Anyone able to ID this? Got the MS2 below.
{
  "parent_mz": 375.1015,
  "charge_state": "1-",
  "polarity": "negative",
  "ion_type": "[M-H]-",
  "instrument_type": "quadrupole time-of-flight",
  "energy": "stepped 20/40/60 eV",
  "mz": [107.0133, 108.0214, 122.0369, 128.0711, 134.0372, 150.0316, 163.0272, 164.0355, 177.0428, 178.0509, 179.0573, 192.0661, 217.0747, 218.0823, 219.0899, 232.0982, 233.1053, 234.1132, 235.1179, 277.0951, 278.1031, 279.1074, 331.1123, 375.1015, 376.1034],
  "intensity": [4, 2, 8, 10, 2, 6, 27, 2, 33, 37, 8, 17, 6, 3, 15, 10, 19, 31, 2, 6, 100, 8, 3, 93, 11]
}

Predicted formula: C18H20N2O5S. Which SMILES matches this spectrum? COc1cc(C(=O)N2CCCC(C(=O)O)C2)ccc1OCc1cscn1.
